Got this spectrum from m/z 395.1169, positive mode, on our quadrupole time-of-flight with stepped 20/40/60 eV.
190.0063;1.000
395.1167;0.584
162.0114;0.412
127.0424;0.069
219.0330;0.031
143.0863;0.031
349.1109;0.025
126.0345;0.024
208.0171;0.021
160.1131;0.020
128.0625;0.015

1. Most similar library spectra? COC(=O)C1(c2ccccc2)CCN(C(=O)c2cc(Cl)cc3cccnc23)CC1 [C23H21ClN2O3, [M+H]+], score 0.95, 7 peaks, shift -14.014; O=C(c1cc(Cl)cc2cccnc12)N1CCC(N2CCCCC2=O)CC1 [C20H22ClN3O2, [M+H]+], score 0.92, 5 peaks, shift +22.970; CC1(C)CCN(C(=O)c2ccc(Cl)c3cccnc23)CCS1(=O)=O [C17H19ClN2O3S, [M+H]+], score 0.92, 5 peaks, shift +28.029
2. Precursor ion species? [M+H]+
3. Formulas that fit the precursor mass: C22H19ClN2O3 (+3.1 ppm), C10H27N4O6PS2 (-3.4 ppm), C16H20F2O9 (+5.3 ppm), C14H24FN4O2PS2 (+8.6 ppm); 184 CHNOPSFCl formulas within 10 ppm
4. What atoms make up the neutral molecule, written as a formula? C22H19ClN2O3
5. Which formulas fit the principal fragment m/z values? 190.0063 C10H5ClNO+; 162.0114 C9H5ClN+; 127.0424 C9H5N+
6. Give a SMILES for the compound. O=C(c1cc(Cl)cc2cccnc12)N1CCC(C(=O)O)(c2ccccc2)CC1
7. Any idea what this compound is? 1-(6-chloroquinoline-8-carbonyl)-4-phenylpiperidine-4-carboxylic acid
